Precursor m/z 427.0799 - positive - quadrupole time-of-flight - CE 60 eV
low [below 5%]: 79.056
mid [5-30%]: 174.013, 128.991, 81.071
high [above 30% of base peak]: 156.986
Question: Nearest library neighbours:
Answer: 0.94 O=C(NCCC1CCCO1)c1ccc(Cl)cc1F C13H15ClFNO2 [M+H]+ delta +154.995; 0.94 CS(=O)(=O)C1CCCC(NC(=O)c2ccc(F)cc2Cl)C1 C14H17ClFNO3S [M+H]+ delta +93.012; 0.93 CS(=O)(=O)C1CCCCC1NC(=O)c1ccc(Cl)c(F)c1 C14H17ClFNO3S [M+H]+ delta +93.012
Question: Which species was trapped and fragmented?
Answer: [M+H]+
Question: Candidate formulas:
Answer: C14H15F5N6S2 (+1.5 ppm), C20H18Cl2F2N2O2 (+3.0 ppm), C12H20FN6O4PS2 (+4.0 ppm), C18H19F5O2S2 (-4.8 ppm), C19H16ClN6O2P (-8.1 ppm); 306 CHNOPSFCl formulas within 10 ppm
Question: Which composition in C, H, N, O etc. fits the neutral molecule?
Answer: C20H18Cl2F2N2O2
Question: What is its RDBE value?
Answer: 11
Question: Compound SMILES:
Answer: O=C(NC1CCC(NC(=O)c2ccc(F)cc2Cl)CC1)c1ccc(F)cc1Cl
